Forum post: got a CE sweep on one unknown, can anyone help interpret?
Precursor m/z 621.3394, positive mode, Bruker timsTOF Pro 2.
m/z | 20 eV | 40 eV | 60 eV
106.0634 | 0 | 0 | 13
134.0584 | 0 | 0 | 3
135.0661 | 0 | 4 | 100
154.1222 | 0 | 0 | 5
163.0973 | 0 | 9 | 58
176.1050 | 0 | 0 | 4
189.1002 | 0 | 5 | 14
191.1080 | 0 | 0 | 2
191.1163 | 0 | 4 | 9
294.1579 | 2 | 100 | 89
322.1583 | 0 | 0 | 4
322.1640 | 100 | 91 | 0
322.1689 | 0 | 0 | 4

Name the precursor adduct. [2M+Na]+
Which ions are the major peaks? 322.1640 C16H21N5NaO+; 106.0634 C5H9NNa+
Empirical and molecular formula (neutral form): C16H21N5O
Any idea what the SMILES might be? O=C(CCCn1nnc(-c2ccccc2)n1)NCC1CCC1
